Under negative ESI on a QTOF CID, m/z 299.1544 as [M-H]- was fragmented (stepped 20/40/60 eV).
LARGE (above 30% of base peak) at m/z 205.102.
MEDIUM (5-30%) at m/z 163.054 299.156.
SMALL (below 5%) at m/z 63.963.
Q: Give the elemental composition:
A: C13H24N4O2S
Q: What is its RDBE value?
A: 4
Q: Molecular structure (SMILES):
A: n1[nH]cc(CN2CCC(NS(=O)(=O)CCC)CC2)c1C
